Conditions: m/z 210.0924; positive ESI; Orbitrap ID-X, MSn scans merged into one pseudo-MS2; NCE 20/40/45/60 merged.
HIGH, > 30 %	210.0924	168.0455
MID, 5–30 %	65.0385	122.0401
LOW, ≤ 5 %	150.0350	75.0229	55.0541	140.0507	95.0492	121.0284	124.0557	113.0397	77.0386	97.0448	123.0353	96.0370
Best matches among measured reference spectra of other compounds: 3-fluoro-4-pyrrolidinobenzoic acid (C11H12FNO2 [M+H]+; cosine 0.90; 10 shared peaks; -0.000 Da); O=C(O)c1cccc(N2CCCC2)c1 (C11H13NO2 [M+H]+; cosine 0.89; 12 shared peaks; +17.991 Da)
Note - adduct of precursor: [M+H]+
Formulas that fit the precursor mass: C11H12FNO2 (-0.4 ppm), C6H13ClFN5 (+3.7 ppm)
Which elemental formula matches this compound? C11H12FNO2
What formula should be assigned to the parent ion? C11H13FNO2+
Formula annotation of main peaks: 168.0455 C8H7FNO2+; 150.0350 C8H5FNO+; 122.0401 C7H5FN+; 75.0229 C6H3+; 55.0541 C4H7+
Top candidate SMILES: c1(F)ccc(C(=O)O)cc1N1CCCC1
